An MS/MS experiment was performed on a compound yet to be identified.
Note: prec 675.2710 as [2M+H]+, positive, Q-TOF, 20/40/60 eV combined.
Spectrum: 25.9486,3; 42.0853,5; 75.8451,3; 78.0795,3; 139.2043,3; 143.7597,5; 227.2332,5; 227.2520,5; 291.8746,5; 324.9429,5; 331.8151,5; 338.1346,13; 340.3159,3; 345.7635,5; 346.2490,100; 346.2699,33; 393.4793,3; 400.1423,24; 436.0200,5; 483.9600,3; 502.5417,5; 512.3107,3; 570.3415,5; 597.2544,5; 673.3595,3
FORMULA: C15H20ClN5O2
SMILES: CCc1n[nH]c(C(=O)NC2CCCC2Oc2cnn(C)c2)c1Cl
NAME: 4-chloro-3-ethyl-N-[(1S,2R)-2-[(1-methyl-1H-pyrazol-4-yl)oxy]cyclopentyl]-1H-pyrazole-5-carboxamide
